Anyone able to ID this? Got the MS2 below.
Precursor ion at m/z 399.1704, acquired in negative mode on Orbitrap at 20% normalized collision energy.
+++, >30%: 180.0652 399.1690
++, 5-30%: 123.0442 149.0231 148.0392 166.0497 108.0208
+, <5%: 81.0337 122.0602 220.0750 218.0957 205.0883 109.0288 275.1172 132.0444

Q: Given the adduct [M-H]-, what is the neutral mass? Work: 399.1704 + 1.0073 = 400.1777 Da.
There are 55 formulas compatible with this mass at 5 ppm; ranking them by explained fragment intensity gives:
C25H24N2O3 -2.5 ppm, 100%
C15H22F2N8O3 -1.5 ppm, 98%
C17H28N4O5S -0.9 ppm, 97%
C16H26FN6O3P -2.8 ppm, 97%
C18H29N2O6P +3.4 ppm, 96%
We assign C25H24N2O3, which fits the MS/MS peaks best (-2.5 ppm; RDBE = 15).
Subformula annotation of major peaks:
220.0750 C15H10NO-, loss of C10H13NO2
180.0652 C9H10NO3-, loss of C16H13N
166.0497 C8H8NO3-, loss of C17H15N
149.0231 C8H5O3-, loss of C17H18N2
148.0392 C8H6NO2-, loss of C17H17NO
123.0442 C7H7O2-, loss of C18H16N2O
122.0602 C7H8NO-, loss of C18H15NO2
108.0208 C6H4O2-, loss of C19H19N2O
81.0337 C5H5O-, loss of C20H18N2O2
Assign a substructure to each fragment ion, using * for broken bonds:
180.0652 *NC(=O)COc1ccccc1OC
166.0497 *NC(=O)COc1ccccc1O*
149.0231 *Oc1ccccc1OCC(*)=O
148.0392 *NC(=O)COc1ccccc1*
The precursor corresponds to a C25H24N2O3 species with structure c1(OCC(=O)NCC(c2ccccc2)c2c[nH]c3ccccc23)ccccc1OC.
